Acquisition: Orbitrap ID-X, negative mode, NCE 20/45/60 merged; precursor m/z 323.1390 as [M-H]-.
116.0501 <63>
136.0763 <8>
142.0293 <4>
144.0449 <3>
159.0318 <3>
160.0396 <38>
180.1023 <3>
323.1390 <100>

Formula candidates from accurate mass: C13H21N6O2P (-0.3 ppm), C11H24N4O5S (-1.4 ppm), C11H21F5N2O3 (-3.0 ppm), C19H20N2O3 (-3.4 ppm); 22 CHNOPSFCl formulas within 5 ppm
Proposed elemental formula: C19H20N2O3
Compound: dolasetron
Propose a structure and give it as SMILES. O=C(OC1CC2CC3CC(C1)N2CC3=O)c1c[nH]c2ccccc12
